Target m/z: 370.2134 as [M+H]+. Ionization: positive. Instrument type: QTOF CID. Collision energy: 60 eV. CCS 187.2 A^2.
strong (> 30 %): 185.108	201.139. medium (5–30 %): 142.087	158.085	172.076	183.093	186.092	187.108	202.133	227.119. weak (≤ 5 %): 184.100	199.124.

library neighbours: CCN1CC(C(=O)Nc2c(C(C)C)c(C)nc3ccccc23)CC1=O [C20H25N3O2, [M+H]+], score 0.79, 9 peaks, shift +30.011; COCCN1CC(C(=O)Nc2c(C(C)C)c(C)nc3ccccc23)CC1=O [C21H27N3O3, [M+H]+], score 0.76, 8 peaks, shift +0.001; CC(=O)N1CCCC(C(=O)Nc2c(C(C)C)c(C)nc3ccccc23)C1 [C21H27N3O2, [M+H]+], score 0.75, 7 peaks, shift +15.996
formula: C21H27N3O3
fragments: 201.139 C13H17N2+; 187.108 C8H15N2O3+; 185.108 C12H13N2+; 158.085 C10H10N2+; 142.087 C7H12NO2+
groups: amide, methoxy, carbamate, benzene ring, pyridine, piperidine
smiles: COC(=O)N1CCCC(C(=O)Nc2c(C(C)C)c(C)nc3ccccc23)C1
